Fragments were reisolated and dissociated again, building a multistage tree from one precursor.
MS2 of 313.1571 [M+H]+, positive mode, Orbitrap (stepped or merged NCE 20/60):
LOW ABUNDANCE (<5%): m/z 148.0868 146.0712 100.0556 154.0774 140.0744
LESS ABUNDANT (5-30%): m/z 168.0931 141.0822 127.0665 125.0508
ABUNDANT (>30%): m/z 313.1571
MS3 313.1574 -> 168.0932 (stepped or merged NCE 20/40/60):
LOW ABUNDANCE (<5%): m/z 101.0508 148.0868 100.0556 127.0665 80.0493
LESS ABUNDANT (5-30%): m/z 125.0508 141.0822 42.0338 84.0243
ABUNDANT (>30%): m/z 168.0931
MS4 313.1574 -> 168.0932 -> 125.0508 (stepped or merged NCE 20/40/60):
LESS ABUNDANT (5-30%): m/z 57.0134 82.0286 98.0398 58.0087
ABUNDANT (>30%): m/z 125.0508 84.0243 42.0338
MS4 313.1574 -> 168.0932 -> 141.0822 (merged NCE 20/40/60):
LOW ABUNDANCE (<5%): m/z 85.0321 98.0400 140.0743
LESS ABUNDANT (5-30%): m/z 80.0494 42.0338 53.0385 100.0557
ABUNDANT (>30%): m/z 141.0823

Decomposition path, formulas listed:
C16H18FN6+ -(C8H7N3)-> C8H11FN3+ -(C2H5N)-> C6H6FN2+
C16H18FN6+ -(C8H7N3)-> C8H11FN3+ -(CHN)-> C7H10FN2+
{"formula": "C16H17FN6", "smiles": "Cc1nc(C)c(F)c(N2CCN(c3ccc(C#N)nc3)CC2)n1"}
